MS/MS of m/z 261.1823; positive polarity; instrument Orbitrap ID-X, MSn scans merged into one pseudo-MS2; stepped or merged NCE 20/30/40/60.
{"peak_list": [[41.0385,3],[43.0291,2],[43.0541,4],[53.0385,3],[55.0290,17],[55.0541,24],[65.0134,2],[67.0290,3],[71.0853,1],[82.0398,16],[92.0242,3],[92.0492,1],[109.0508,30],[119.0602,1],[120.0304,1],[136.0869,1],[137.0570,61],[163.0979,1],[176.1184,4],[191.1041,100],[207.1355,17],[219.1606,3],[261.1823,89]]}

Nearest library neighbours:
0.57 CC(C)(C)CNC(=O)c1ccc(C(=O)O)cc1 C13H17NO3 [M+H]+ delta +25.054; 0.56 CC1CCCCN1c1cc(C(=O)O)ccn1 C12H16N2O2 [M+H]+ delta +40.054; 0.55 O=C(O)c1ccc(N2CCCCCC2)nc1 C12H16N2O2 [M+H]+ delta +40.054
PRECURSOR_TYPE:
[M+H]+
Which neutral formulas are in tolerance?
C13H20N6 (+0.3 ppm), C15H23F3 (-0.6 ppm), C10H21FN6O (-4.1 ppm)
What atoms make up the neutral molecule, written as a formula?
C13H20N6
Elemental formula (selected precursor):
C13H21N6+
SMILES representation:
CCC(CC)Nc1ncnc2c1nnn2CC1CC1
